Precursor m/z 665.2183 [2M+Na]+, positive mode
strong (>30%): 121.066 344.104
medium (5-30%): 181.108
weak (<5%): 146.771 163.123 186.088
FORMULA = C15H19N3O3S
FRAGMENTS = 344.104 C15H19N3NaO3S+, 121.066 C8H9O+
DIAGNOSTIC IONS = 121.066 = methoxybenzyl
SMILES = O=S(=O)(NCc1ccc(OC)cc1)c1cn2c(n1)CCCC2
INSTRUMENT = Bruker timsTOF Pro 2
COLLISION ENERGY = 60 eV
CCS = 293.1
